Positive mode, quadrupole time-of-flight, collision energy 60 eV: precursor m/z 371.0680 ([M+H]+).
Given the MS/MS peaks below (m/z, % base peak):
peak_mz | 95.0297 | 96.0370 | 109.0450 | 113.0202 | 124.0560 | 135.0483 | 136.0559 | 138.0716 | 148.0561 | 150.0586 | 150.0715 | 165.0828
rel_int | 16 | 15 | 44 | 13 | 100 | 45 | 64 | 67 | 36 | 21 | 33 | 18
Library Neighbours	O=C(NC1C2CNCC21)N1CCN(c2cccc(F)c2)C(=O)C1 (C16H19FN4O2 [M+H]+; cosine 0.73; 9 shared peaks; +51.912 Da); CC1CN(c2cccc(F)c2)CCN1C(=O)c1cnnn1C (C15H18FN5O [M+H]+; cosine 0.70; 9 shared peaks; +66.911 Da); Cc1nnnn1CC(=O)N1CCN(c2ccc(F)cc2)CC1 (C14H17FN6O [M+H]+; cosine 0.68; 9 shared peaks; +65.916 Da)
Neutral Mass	370.0599
Formula	C16H13F3N2O3S
Fragments	138.0716 C8H9FN+; 136.0559 C8H7FN+; 124.0560 C7H7FN+
Diagnostic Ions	109.0450 = fluorobenzyl
Name	4-(2,6-difluorobenzenesulfonyl)-1-(3-fluorophenyl)piperazin-2-one
Smiles	Fc1cccc(F)c1S(=O)(=O)N1CCN(c2cccc(F)c2)C(=O)C1
